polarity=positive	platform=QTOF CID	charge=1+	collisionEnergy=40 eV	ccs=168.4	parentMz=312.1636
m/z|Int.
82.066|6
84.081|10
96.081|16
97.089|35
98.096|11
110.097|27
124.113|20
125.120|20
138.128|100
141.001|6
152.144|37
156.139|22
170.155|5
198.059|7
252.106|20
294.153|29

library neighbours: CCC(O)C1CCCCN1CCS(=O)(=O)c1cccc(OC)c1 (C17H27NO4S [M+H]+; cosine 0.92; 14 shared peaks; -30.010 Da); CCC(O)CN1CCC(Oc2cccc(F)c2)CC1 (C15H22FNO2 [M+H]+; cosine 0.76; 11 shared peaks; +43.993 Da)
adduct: [M+H]+
formula: C16H25NO3S
fragments: 294.153 C16H24NO2S+; 152.144 C10H18N+; 138.128 C9H16N+; 110.097 C7H12N+; 97.089 C6H11N+
diagnostic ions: 84.081 = tetrahydropyridinium (piperidine type)
smiles: c1cccc(S(=O)(=O)CCN2CCCCC2C(O)CC)c1
name: 1-{1-[2-(benzenesulfonyl)ethyl]piperidin-2-yl}propan-1-ol
